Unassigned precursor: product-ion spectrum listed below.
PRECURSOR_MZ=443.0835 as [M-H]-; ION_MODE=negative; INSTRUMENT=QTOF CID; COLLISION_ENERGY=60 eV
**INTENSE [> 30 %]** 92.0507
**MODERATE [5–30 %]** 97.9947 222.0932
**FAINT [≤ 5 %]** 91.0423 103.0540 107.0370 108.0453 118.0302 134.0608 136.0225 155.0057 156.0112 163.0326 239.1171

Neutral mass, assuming [M-H]-: 443.0835 + 1.0073 = 444.0908 Da.
formula_candidates=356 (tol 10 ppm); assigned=C20H20N4O4S2; error=-4.1 ppm; rdbe=13
Working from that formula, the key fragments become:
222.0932 C15H12NO-, loss of C5H7N3O3S2
97.9947 C3H2N2S-, loss of C17H17N2O4S
92.0507 C6H6N-, loss of C14H13N3O4S2
Annotated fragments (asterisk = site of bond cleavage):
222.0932 *c1ccc(NC(=O)CC(*)c2ccccc2)cc1
97.9947 *Nc1nccs1
92.0507 *Nc1ccc(*)cc1
All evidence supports C20H20N4O4S2 with the connectivity CC(=O)NC(CC(=O)Nc1ccc(S(=O)(=O)Nc2nccs2)cc1)c1ccccc1.
